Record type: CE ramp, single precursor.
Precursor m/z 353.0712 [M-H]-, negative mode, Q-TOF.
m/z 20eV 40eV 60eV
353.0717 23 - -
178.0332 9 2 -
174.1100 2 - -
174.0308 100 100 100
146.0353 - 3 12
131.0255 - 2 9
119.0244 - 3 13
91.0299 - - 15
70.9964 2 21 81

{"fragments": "174.0308 C8H4N3O2-, 146.0353 C7H4N3O-", "formula": "C17H14N4O3S", "smiles": "Cc1ccc(-c2nc(C)c(C(=O)Nc3ccc4[nH]c(=O)[nH]c4c3)s2)o1"}
